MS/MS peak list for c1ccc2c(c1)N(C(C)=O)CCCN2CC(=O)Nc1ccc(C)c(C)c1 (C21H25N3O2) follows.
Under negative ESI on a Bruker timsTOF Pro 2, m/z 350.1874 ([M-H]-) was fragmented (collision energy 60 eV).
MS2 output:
| m/z | rel. int. |
|---|---|
| 120.0824 | 999 |
| 117.0466 | 148 |
| 160.0774 | 72 |
| 116.0506 | 40 |
| 118.0650 | 39 |
CCS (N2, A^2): 195.3
